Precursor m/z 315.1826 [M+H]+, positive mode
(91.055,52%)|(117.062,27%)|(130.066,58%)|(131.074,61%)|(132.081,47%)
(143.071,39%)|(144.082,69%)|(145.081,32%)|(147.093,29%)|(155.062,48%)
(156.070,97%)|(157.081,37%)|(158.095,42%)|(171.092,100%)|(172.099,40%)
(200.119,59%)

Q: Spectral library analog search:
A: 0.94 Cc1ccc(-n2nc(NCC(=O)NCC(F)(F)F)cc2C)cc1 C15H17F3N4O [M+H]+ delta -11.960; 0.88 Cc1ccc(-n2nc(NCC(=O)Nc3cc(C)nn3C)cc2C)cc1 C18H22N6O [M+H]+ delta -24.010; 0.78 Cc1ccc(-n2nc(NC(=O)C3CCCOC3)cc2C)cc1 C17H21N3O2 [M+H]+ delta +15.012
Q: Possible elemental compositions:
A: C12H25F3N4S (+0.4 ppm), C15H27N2O3P (-1.9 ppm), C17H22N4O2 (+3.3 ppm), C13H28ClFN2O3 (-6.1 ppm), C14H28F2O3S (+8.3 ppm); 27 CHNOPSFCl formulas within 10 ppm
Q: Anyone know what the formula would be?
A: C17H22N4O2
Q: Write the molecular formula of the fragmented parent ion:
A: C17H23N4O2+
Q: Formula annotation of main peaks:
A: 200.119 C12H14N3+, 171.092 C11H11N2+, 156.070 C10H8N2+, 155.062 C10H7N2+, 91.055 C7H7+
Q: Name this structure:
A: 2-{[5-methyl-1-(4-methylphenyl)-1H-pyrazol-3-yl]amino}-1-(morpholin-4-yl)ethan-1-one
Q: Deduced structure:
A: c1cc(C)ccc1-n1nc(NCC(=O)N2CCOCC2)cc1C
Q: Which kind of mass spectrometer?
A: Bruker timsTOF Pro 2
Q: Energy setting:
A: 60 eV
Q: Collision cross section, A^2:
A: 178.9
